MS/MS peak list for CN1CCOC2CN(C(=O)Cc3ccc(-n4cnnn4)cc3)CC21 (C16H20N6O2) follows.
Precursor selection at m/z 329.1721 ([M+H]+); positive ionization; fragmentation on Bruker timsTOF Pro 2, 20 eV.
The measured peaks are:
68.050	17
86.061	7
126.092	6
131.061	28
143.118	100
159.056	11
301.167	33
329.173	12
